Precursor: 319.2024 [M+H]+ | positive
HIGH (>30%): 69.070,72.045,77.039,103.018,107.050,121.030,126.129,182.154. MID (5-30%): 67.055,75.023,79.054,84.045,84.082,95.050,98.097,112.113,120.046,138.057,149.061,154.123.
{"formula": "C18H26N2O3", "precursor_ion": "C18H27N2O3+", "rdbe": "7", "smiles": "CC1CCCC(C)N(C(=O)CCOc2ccc(C(N)=O)cc2)C1", "instrument": "Bruker timsTOF Pro 2", "collision_energy": "60 eV", "ccs": "185.2"}
